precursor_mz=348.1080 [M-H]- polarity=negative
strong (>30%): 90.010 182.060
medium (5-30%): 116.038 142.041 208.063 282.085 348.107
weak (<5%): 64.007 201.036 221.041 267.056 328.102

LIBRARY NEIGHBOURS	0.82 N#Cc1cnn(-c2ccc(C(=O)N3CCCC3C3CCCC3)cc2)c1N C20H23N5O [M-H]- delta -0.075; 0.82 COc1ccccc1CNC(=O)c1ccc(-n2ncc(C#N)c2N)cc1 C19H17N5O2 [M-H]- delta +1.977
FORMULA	C16H14F3N5O
FRAGMENTS	328.102 C16H12F2N5O-, 208.063 C11H6N5-, 90.010 C4N3-
RDBE	11
SMILES	C=CCN(CC(F)(F)F)C(=O)c1ccc(-n2ncc(C#N)c2N)cc1
INSTRUMENT	Bruker timsTOF Pro 2
COLLISION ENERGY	40 eV
CCS	179.6
